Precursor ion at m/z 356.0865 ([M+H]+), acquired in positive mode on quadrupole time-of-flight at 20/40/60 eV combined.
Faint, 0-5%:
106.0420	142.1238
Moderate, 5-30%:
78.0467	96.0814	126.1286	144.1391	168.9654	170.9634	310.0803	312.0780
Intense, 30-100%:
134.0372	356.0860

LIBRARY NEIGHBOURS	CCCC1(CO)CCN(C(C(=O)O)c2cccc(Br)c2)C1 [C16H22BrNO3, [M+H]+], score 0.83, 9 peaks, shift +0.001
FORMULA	C16H22BrNO3
FRAGMENTS	310.0803 C15H21BrNO+; 144.1391 C8H18NO+; 134.0372 C8H6O2+; 126.1286 C8H16N+; 78.0467 C6H6+
SMILES	c1(C(C(=O)O)N2CCC(CO)(CCC)C2)ccccc1Br
NAME	2-(2-bromophenyl)-2-[3-(hydroxymethyl)-3-propylpyrrolidin-1-yl]acetic acid
